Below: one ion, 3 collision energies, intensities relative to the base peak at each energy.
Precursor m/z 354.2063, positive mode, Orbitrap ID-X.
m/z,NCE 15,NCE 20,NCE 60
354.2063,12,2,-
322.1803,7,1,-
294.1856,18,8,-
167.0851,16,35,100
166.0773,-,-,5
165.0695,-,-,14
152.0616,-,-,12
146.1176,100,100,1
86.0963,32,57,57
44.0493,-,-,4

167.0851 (C13H11+) becomes the base peak at high energy, while 146.1176 (C7H16NO2+) holds that role at low energy.
Question: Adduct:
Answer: [M+H]+
Question: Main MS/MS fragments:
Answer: 294.1856 C20H24NO+; 167.0851 C13H11+; 165.0695 C13H9+; 146.1176 C7H16NO2+; 86.0963 C5H12N+
Question: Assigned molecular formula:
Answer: C22H27NO3
Question: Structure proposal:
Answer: COC(=O)C(CC(C)C)NC(=O)CC(c1ccccc1)c1ccccc1
